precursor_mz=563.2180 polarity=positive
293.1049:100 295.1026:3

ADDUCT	[2M+Na]+
NEUTRAL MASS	270.1150
FORMULA	C11H18N4O2S
INSTRUMENT	Bruker timsTOF Pro 2
COLLISION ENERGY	stepped 20/40/60 eV
CCS	225.8
